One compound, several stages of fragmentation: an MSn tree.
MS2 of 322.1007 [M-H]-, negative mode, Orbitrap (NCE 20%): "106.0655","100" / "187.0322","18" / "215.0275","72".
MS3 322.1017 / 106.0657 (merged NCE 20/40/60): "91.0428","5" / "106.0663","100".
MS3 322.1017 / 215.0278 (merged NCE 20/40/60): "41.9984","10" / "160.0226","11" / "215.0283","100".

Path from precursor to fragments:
C18H16N3OS-, minus C11H8N2OS gives C7H8N-
C18H16N3OS-, minus C7H9N gives C11H7N2OS-
FORMULA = C18H17N3OS
SMILES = c1ccc(NC(=O)NCc2cncc(-c3ccsc3)c2)cc1C
